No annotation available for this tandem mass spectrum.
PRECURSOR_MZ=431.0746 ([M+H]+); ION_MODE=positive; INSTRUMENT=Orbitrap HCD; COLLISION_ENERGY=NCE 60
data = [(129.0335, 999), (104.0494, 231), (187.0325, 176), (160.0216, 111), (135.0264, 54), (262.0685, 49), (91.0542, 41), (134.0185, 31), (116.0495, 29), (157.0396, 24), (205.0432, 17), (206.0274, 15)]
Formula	C21H14N6OS2
Smiles	N(=Nc1c(-c2ccccc2)[nH]n(-c2nc(-c3ccccc3)cs2)c1=O)c1nccs1
Name	BTSA1
